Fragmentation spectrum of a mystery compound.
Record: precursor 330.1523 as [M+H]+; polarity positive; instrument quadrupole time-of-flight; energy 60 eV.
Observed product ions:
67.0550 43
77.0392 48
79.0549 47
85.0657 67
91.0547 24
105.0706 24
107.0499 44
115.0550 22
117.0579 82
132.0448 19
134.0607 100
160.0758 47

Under [M+H]+, neutral M equals 330.1523 - 1.0073 = 329.1450 Da.
10 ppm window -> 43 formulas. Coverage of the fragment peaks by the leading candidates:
C19H23NO2S +0.2 ppm, 100%
C11H19N7O5 +0.8 ppm, 100%
C16H21F2NO4 +3.5 ppm, 100%
C14H18F3N5O -4.0 ppm, 100%
Tie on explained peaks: C16H21F2NO4 vs C11H19N7O5. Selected C16H21F2NO4 at +3.5 ppm, RDBE 6.
Identify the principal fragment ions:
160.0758 C10H10NO+, loss of C6H12F2O3
132.0448 C8H6NO+, loss of C8H16F2O3
91.0547 C7H7+, loss of C9H15F2NO4
85.0657 C5H9O+, loss of C11H13F2NO3
67.0550 C5H7+, loss of C11H15F2NO4
Fragmentation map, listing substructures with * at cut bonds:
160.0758 *c1cccc(C)c1NC(=O)C(*)C
132.0448 *C(=O)Nc1c(*)cccc1C
91.0547 *c1cccc(C)c1*
85.0657 *CC1CCCO1
Candidate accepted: Cc1cccc(OC(F)F)c1NC(=O)C(C)OCC1CCCO1, C16H21F2NO4.
